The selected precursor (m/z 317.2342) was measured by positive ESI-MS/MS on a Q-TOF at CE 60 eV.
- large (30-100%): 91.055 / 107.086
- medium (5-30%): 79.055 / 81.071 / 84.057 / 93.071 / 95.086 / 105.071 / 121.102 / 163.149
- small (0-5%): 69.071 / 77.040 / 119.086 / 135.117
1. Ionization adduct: [M+H]+
2. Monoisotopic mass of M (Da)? 316.2263
3. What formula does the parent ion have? C18H29N4O+
4. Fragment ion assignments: 163.149 C12H19+, 135.117 C10H15+, 121.102 C9H13+, 107.086 C8H11+, 84.057 C3H6N3+
5. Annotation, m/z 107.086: C8H11+
6. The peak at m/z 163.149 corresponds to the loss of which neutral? C6H10N4O
7. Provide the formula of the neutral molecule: C18H28N4O
8. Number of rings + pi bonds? 7
9. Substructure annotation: amide
10. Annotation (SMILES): CN(Cc1nncn1C)C(=O)C12CC3CC(C)(CC(C)(C3)C1)C2
